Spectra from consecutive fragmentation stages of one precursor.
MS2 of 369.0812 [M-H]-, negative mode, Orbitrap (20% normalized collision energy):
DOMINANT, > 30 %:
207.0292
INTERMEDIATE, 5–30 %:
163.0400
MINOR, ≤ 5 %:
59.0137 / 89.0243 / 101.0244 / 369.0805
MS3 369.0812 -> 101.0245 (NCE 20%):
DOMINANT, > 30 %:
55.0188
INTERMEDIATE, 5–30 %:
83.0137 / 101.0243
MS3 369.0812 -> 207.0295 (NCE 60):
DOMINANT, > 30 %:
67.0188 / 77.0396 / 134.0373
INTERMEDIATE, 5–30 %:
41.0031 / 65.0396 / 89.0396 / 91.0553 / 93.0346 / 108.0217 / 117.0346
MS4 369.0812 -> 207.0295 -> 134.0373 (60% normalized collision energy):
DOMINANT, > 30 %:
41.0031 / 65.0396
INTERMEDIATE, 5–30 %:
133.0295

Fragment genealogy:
C16H17O10- -(C12H12O7)-> C4H5O3-
C16H17O10- -(C6H10O5)-> C10H7O5- -(C2HO3)-> C8H6O2-
{"formula": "C16H18O10", "class": "Carbohydrates and carbohydrate conjugates", "smiles": "O=C(O)C=Cc1cc2c(cc1OC1OC(CO)C(O)C(O)C1O)OCO2", "name": "Thyrsifloside"}
